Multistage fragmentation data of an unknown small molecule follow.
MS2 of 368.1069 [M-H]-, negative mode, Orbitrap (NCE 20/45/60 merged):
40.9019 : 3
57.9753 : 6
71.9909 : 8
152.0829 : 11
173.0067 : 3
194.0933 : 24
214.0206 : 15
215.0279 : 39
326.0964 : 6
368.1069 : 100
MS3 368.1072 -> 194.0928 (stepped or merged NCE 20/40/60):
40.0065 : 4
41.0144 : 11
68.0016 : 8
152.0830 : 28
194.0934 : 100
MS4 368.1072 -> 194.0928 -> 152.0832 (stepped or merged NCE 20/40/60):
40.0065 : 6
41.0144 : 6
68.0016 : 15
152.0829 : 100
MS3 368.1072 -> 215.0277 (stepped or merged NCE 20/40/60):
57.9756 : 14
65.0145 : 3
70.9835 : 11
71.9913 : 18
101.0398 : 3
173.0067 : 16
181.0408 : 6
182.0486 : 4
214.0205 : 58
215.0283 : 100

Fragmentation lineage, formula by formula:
C19H18N3O3S- -(C8H11NO2)-> C11H7N2OS-
formula: C19H19N3O3S
smiles: CC(=O)N1CCC(C(=O)Nc2nc(-c3cc4ccccc4o3)cs2)CC1
